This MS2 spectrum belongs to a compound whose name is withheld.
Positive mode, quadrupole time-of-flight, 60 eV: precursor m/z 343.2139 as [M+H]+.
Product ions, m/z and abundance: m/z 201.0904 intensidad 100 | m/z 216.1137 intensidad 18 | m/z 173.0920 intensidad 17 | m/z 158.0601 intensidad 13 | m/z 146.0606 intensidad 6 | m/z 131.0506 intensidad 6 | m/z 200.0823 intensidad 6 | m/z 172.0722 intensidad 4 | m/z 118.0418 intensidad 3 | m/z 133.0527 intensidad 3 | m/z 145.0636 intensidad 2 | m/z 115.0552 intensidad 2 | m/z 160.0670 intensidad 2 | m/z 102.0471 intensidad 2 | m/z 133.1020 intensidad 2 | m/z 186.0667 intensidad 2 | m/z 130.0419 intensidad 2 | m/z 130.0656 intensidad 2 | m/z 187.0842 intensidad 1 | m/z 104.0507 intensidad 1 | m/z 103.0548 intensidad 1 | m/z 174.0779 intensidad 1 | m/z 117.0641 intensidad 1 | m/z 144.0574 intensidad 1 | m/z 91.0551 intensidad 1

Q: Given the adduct [M+H]+, what is the neutral mass? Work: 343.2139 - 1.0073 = 342.2066 Da.
10 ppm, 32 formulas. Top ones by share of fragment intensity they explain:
C12H26N10S +1.1 ppm, 82%
C19H26N4O2 +3.1 ppm, 88%
C14H27ClN8 +5.6 ppm, 84%
Formula C19H26N4O2 matches the most product ion signal (+3.1 ppm, 9 rings plus double bonds).
Working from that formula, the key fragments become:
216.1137 C12H14N3O+, loss of C7H13NO
200.0823 C11H10N3O+, loss of C8H17NO
158.0601 C10H8NO+, loss of C9H19N3O
118.0418 C6H4N3+, loss of C13H23NO2
Proposed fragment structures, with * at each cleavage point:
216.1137 *CN(C)c1cc(-c2ccccc2OC)[nH]n1
200.0823 *N(C)c1cc(-c2ccccc2OC)[nH]n1
The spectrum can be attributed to 1-(azepan-1-yl)-2-{[5-(2-methoxyphenyl)-1H-pyrazol-3-yl](methyl)amino}ethan-1-one, C19H26N4O2, COc1ccccc1-c1cc(N(C)CC(=O)N2CCCCCC2)n[nH]1.
